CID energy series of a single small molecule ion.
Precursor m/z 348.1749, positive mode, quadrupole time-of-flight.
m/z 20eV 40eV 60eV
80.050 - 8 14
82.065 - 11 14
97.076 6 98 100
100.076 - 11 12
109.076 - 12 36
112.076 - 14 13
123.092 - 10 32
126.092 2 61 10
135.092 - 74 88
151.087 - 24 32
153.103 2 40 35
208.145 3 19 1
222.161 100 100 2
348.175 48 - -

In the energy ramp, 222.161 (C12H20N3O+) starts as the base peak and 97.076 (C5H9N2+) ends as it.
Which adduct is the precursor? [M+H]+
Write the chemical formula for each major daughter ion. 222.161 C12H20N3O+, 208.145 C11H18N3O+, 153.103 C8H13N2O+, 151.087 C8H11N2O+, 135.092 C8H11N2+, 126.092 C7H12NO+, 123.092 C7H11N2+, 112.076 C6H10NO+
Deduce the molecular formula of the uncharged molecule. C18H25N3O2S
Best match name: 4-[2-(benzenesulfinyl)ethyl]-2-[(3,5-dimethyl-1H-pyrazol-1-yl)methyl]morpholine
Structure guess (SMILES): Cc1cc(C)n(CC2CN(CCS(=O)c3ccccc3)CCO2)n1
